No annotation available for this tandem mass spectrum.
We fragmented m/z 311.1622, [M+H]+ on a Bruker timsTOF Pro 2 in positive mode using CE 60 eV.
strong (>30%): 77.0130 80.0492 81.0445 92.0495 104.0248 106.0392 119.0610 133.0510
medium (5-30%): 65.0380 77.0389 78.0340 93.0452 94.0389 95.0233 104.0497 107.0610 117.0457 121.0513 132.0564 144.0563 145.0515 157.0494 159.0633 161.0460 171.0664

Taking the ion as [M+H]+, the neutral mass is 311.1622 - 1.0073 = 310.1549 Da.
Candidates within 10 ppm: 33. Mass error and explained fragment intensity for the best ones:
C13H19FN6O2 -1.4 ppm, 96%
C16H18N6O +2.3 ppm, 98%
C14H23N4O2P -3.0 ppm, 93%
C13H22N6OS -8.6 ppm, 93%
The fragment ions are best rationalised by C16H18N6O (delta +2.3 ppm, RDBE 11).
Main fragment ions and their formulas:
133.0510 C6H5N4+, loss of C10H14N2O
121.0513 C5H5N4+, loss of C11H14N2O
119.0610 C7H7N2+, loss of C9H12N4O
106.0392 C5H4N3+, loss of C11H15N3O
104.0248 C5H2N3+, loss of C11H17N3O
95.0233 C4H3N2O+, loss of C12H16N4
92.0495 C6H6N+, loss of C10H13N5O
81.0445 C4H5N2+, loss of C12H14N4O
77.0130 C4HN2+, loss of C12H18N4O
Likely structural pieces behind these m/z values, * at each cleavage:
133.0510 *C(*)Nc1cnc(C#N)cn1
121.0513 *Nc1cnc(C#N)cn1
119.0610 *c1cnn(CC2CC2)c1
106.0392 *c1cnc(C#N)cn1
The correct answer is 5-{[(2R,3S)-2-[1-(cyclopropylmethyl)-1H-pyrazol-4-yl]oxolan-3-yl]amino}pyrazine-2-carbonitrile, C16H18N6O, SMILES C1CC(Nc2cnc(C#N)cn2)C(c2cnn(CC3CC3)c2)O1.
